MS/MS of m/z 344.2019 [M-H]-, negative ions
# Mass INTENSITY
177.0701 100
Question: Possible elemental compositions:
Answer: C24H27NO (-0.3 ppm), C16H31N3O3S (+1.6 ppm), C9H28FN9O2S (+6.1 ppm); 23 CHNOPSFCl formulas within 10 ppm
Question: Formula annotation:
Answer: C16H31N3O3S
Question: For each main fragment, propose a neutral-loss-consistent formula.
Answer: 177.0701 C6H13N2O2S-
Question: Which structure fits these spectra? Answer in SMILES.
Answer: CC1(C)CCC(CNC(=O)N2CCC(CS(N)(=O)=O)CC2)CC1
Question: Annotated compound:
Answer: N-[(4,4-dimethylcyclohexyl)methyl]-4-(sulfamoylmethyl)piperidine-1-carboxamide
Question: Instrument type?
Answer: Bruker timsTOF Pro 2
Question: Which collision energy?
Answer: 40 eV
Question: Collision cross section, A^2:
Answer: 196.2
